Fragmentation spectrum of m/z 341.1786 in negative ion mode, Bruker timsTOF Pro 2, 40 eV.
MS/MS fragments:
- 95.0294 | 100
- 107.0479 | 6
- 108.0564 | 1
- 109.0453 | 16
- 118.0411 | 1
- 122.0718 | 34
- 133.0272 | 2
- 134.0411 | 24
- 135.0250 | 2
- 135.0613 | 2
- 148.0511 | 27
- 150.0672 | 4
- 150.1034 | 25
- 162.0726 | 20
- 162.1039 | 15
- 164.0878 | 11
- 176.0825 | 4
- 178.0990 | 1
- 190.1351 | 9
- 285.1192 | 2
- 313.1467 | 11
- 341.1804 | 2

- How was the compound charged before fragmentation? [M-H]-
- Formula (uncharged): C19H23FN4O
- Structural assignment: C1CC1N(Cc1ccc(F)cc1)C(=O)Nc1cc(C2CCC2)nn1C
